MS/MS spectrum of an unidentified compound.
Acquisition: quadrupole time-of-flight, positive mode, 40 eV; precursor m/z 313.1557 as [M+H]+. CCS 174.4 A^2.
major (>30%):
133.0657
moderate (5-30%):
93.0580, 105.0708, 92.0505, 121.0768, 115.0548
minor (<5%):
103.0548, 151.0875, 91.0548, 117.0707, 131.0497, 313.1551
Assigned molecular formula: C18H20N2O3
Give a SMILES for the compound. O=C(C1OCCc2ccccc21)N(CCO)Cc1cccnc1
Name: N-(2-hydroxyethyl)-N-[(pyridin-3-yl)methyl]-3,4-dihydro-1H-2-benzopyran-1-carboxamide
